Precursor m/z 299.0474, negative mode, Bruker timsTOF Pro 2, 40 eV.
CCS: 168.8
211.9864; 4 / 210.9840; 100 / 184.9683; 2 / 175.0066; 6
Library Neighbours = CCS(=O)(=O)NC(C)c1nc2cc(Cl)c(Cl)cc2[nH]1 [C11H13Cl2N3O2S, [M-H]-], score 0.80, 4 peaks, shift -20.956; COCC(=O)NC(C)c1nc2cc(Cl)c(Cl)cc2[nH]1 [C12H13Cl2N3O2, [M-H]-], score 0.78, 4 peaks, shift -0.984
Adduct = [M-H]-
Formula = C12H14Cl2N4O
Precursor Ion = C12H13Cl2N4O-
Fragments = 210.9840 C9H5Cl2N2-, 175.0066 C9H4ClN2-
Groups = urea; benzene ring; imidazole; aryl chloride
Smiles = CC(NC(=O)N(C)C)c1nc2cc(Cl)c(Cl)cc2[nH]1
